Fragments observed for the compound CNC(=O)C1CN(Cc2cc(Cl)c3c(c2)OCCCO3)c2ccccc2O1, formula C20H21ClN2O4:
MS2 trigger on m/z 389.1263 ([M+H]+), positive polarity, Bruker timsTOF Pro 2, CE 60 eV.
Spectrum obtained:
peaks = [(77.0390, 8, "C6H5+"), (105.0702, 5, "C8H9+"), (111.0000, 6, "C6H4Cl+"), (113.0156, 6, "C6H6Cl+"), (138.9955, 10, "C7H4ClO+"), (157.0058, 31, "C7H6ClO2+"), (169.0055, 100, "C8H6ClO2+"), (197.0372, 12, "C10H10ClO2+")]
